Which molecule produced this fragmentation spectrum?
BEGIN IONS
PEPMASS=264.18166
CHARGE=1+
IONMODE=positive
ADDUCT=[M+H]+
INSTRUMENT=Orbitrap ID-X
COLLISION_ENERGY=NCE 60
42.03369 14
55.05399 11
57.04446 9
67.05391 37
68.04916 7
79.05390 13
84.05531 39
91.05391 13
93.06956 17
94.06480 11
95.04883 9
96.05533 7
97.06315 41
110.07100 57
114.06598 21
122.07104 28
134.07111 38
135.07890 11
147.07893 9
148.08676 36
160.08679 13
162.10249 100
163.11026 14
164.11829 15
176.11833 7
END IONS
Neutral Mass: 263.1746
Precursor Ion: C13H22N5O+
Formula: C13H21N5O
Rdbe: 6
Groups: urea; pyrrolidine
Smiles: CCNC(=O)N1CC(c2n[nH]c(C)n2)C(C2CC2)C1
